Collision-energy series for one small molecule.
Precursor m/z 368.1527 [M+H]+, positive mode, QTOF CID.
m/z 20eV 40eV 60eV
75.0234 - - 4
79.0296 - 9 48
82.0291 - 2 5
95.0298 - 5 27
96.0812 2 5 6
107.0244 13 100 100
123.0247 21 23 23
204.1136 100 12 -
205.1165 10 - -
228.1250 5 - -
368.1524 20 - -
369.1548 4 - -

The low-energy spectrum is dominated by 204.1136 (C11H14N3O+), the high-energy spectrum by 107.0244 (C5H3N2O+).
{"fragments": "204.1136 C11H14N3O+, 107.0244 C5H3N2O+, 95.0298 C6H4F+, 79.0296 C4H3N2+", "formula": "C19H18FN5O2", "name": "2-[5-(4-fluorophenyl)-1,2,4-oxadiazol-3-yl]-1-(pyrimidine-5-carbonyl)azepane", "smiles": "O=C(c1cncnc1)N1CCCCCC1c1noc(-c2ccc(F)cc2)n1"}
